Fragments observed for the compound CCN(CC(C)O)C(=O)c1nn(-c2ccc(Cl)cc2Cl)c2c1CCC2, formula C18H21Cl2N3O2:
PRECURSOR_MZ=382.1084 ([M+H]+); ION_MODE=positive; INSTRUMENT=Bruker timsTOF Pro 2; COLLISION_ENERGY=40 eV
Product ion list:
Product m/z	86.098	184.980	251.014	279.009	297.020
Height	55	50	30	1000	20
assignment	C5H12N+	-	C12H9Cl2N2+	C13H9Cl2N2O+	-
